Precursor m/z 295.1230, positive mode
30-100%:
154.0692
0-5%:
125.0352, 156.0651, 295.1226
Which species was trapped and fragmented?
[M+H]+
Formula:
C13H18N4O2S
Which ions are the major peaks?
154.0692 C8H12NS+
Anyone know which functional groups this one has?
urea; thiazole
What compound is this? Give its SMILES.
Cc1cc(NC(=O)NC(C)(C)c2nc(C)c(C)s2)no1
Name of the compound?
1-[2-(4,5-dimethyl-1,3-thiazol-2-yl)propan-2-yl]-3-(5-methyl-1,2-oxazol-3-yl)urea
Instrument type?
Bruker timsTOF Pro 2
Which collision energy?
20 eV
Collision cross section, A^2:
167.7
